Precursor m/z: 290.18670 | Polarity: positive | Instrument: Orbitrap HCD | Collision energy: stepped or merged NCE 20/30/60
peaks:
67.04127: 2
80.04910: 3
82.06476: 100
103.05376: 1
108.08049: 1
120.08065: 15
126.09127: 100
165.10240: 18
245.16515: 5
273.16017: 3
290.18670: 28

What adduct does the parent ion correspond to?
[M+H]+
Give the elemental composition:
C16H23N3O2
Structure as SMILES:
NC(=O)C(Cc1ccccc1)NC(=O)CCC1CCNC1
